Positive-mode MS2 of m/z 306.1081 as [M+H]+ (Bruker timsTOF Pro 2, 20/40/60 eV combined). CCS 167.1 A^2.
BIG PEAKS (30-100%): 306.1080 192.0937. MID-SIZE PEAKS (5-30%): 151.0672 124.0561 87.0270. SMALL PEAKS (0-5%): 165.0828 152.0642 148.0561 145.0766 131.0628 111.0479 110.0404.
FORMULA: C15H16FN3OS
SMILES: Cc1cc(NC(=O)C2CCCS2)n(-c2ccccc2F)n1
